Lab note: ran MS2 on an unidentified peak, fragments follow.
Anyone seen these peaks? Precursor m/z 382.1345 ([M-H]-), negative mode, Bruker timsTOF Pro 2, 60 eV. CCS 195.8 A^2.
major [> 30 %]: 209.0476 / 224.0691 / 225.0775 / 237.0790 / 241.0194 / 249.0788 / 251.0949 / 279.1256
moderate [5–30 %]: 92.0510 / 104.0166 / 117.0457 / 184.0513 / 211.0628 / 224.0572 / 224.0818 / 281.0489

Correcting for [M-H]-, the parent compound comes out at 382.1345 + 1.0073 = 383.1418 Da.
Of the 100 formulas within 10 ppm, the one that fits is C19H21N5O2S (+0.5 ppm, RDBE 12).
Breaking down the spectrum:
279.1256 C16H15N4O-, loss of C3H5NOS
251.0949 C14H11N4O-, loss of C5H9NOS
249.0788 C14H9N4O-, loss of C5H11NOS
241.0194 C11H5N4OS-, loss of C8H15NO
237.0790 C13H9N4O-, loss of C6H11NOS
225.0775 C12H9N4O-, loss of C7H11NOS
209.0476 C11H5N4O-, loss of C8H15NOS
Fragment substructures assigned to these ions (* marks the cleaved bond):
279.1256 *c1nc2nn(-c3ccccc3)c(=O)c-2c2n1CCCCC2
With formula C19H21N5O2S, the structure that explains the spectrum is CNC(=O)CSc1nc2nn(-c3ccccc3)c(=O)c-2c2n1CCCCC2.
